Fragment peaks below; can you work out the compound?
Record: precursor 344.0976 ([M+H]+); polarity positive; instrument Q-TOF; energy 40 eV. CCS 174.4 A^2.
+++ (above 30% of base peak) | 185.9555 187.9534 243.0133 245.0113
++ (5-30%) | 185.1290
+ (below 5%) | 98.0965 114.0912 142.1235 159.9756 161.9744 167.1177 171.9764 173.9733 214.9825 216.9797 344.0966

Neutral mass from [M+H]+: 344.0976 - 1.0073 = 343.0903 Da.
Elemental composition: C14H22BrN3O2, +2.3 ppm, RDBE 5.
Top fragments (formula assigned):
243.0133 C9H12BrN2O+, loss of C5H11NO
185.9555 C6H5BrNO+, loss of C8H18N2O
185.1290 C9H17N2O2+, loss of C5H6BrN
Substructure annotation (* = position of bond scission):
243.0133 *CCCNC(=O)c1cc(Br)cn1C
185.9555 *C(=O)c1cc(Br)cn1C
185.1290 *C(=O)NCCCN1CCC(O)CC1
In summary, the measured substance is Cn1cc(Br)cc1C(=O)NCCCN1CCC(O)CC1, of composition C14H22BrN3O2.
A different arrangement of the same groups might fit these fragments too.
